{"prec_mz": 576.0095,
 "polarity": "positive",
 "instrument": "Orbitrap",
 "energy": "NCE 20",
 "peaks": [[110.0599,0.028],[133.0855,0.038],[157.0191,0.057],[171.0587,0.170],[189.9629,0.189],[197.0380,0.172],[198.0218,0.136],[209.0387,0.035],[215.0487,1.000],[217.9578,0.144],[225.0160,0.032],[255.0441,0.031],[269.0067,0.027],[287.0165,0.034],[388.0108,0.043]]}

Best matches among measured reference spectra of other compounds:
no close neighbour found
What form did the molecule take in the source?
[M+H]+
Which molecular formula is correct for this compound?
C17H17N7O8S4
Peak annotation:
217.9578 C6H4NO4S2+; 215.0487 C8H11N2O3S+; 197.0380 C8H9N2O2S+; 189.9629 C5H4NO3S2+; 157.0191 C6H7NO2S+
